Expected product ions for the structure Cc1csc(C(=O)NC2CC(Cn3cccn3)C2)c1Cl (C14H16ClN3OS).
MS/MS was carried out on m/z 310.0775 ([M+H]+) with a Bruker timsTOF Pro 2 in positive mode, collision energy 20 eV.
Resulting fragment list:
135.0921:19 158.9671:62 175.9936:20 178.0975:4 242.0407:100 310.0779:91
